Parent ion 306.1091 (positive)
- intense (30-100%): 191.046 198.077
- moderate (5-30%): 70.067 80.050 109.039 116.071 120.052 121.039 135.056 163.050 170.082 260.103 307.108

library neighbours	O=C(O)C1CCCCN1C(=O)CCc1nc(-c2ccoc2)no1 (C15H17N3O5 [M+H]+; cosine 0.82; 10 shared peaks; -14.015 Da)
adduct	[M+H]+
neutral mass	305.1012
formula	C14H15N3O5
diagnostic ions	70.067 = pyrrolinium (proline/pyrrolidine immonium)
smiles	O=C(O)C1CCCN1C(=O)CCc1nc(-c2ccoc2)no1
instrument	Bruker timsTOF Pro 2
collision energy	20/40/60 eV combined
ccs	165.6
